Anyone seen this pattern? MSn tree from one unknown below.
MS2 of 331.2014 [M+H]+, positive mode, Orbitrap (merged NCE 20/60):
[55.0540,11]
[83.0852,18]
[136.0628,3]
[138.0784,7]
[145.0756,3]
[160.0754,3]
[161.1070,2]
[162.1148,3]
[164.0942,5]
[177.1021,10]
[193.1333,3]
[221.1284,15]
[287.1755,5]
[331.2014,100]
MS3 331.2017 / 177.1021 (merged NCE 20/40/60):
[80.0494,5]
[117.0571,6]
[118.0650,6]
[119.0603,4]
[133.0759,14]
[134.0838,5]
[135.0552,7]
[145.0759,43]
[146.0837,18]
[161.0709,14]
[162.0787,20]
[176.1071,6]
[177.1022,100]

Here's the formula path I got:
C19H27N2O3+, minus C9H14O2 gives C10H13N2O+
Question: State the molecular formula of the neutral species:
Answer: C19H26N2O3
Question: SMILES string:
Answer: COc1cc(NC(=O)C2CCCCC2)ccc1N1CCCCC1=O
